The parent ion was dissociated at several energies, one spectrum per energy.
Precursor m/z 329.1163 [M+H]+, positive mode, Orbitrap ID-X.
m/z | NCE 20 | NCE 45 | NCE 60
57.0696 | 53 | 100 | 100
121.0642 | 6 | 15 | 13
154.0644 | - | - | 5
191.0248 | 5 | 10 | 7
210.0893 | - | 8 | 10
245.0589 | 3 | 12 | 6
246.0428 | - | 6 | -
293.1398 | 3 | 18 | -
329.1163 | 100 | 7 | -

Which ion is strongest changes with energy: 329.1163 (C17H18ClN4O+) at the low end, 57.0696 (C4H9+) at the high end.
FRAGMENTS: 293.1398 C17H17N4O+, 245.0589 C12H10ClN4+, 57.0696 C4H9+
FORMULA: C17H17ClN4O
SMILES: c1(Cl)cc2nn(-c3ccccc3)nc2cc1NC(=O)C(C)(C)C
